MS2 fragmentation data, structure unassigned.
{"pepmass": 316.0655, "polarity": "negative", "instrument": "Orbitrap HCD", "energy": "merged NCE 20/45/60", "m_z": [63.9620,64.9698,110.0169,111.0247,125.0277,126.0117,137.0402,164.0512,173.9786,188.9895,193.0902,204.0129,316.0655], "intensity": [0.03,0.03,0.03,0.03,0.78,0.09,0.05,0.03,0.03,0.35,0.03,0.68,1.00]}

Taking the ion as [M-H]-, the neutral mass is 316.0655 + 1.0073 = 317.0728 Da.
Taking C13H16FNO5S from the 26 candidates at 5 ppm (-1.7 ppm error, RDBE 6).
With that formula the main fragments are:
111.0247 C6H4FO-, loss of C7H11NO4S
110.0169 C6H3FO-, loss of C7H12NO4S
63.9620 O2S-, loss of C13H15FNO3
Fragment-to-structure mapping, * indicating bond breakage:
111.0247 *Oc1ccc(*)cc1F
110.0169 *Oc1ccc(*)cc1F
Pretty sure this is C1C(NS(=O)(=O)c2ccc(OC)c(F)c2)CCC1C(=O)O - formula checks out as C13H16FNO5S.
